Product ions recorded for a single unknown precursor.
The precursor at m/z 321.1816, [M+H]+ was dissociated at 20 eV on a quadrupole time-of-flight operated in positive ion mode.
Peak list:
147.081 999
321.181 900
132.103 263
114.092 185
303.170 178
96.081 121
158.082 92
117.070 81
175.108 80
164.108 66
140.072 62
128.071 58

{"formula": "C17H24N2O4", "smiles": "C1CN(C(=O)NCc2cccc3c2CCOC3)CC(CO)C1O"}
